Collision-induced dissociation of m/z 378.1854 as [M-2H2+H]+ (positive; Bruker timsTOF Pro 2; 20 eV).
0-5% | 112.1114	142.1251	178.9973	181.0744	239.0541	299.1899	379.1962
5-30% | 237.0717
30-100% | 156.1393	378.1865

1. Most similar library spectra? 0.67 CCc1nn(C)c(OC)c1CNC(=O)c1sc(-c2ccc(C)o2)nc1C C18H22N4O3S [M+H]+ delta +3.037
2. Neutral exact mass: 381.2086
3. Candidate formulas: C19H31N3O3S (+2.1 ppm), C15H31N3O8 (-4.4 ppm), C15H27N9OS (+9.2 ppm); 45 CHNOPSFCl formulas within 10 ppm
4. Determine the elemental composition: C19H31N3O3S
5. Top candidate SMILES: CC1CCN(CC(O)CN2CCc3c(cccc3NS(C)(=O)=O)C2)CC1
6. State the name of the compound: N-{2-[2-hydroxy-3-(4-methylpiperidin-1-yl)propyl]-1,2,3,4-tetrahydroisoquinolin-5-yl}methanesulfonamide
